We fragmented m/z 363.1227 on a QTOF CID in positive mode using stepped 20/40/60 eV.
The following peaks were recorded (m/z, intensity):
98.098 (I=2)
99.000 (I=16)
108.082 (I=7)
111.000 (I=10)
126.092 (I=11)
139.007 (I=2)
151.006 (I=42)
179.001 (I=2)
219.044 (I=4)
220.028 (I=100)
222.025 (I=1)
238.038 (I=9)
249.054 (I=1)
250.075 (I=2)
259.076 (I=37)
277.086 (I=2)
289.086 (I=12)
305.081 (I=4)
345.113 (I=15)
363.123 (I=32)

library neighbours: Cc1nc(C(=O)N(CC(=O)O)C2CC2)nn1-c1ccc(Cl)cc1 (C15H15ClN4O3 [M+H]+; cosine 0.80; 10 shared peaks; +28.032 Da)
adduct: [M+H]+
neutral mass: 362.1146
candidate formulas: C17H19ClN4O3 (+2.4 ppm), C17H21F3O3S (-2.6 ppm), C10H21F2N4O6P (-3.5 ppm), C13H15FN10S (-8.7 ppm); 117 CHNOPSFCl formulas within 10 ppm
formula: C17H19ClN4O3
fragments: 345.113 C17H18ClN4O2+; 259.076 C13H12ClN4+; 220.028 C10H7ClN3O+
rdbe: 10
smiles: Cc1nc(C(=O)N(CC(C)C(=O)O)C2CC2)nn1-c1ccc(Cl)cc1
name: 3-{1-[1-(4-chlorophenyl)-5-methyl-1H-1,2,4-triazol-3-yl]-N-cyclopropylformamido}-2-methylpropanoic acid
